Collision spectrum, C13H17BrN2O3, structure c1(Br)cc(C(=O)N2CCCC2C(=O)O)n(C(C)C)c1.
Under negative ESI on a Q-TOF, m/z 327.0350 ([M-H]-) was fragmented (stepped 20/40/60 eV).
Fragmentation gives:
327.035 | 1.000 "C13H16BrN2O3-"
143.946 | 0.932 "C4H3BrN-"
78.919 | 0.747 "Br-"
240.998 | 0.395 "C9H10BrN2O-"
203.119 | 0.138 "C12H15N2O-"
185.992 | 0.086 "C7H9BrN-"
